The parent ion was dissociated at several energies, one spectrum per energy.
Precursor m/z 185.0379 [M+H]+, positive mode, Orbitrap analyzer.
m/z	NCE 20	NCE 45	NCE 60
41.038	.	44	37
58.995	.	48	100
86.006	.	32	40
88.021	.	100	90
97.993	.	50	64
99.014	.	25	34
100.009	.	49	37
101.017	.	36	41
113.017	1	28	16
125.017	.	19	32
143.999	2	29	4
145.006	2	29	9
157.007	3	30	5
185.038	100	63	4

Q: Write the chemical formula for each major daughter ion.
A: 157.007 C5H5N2O2S+, 145.006 C4H5N2O2S+, 143.999 C4H4N2O2S+, 125.017 C5H5N2S+, 113.017 C4H5N2S+, 101.017 C3H5N2S+, 100.009 C3H4N2S+, 97.993 C3H2N2S+
Q: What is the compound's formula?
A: C7H8N2O2S
Q: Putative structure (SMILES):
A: O=C(O)c1cnc(NC2CC2)s1
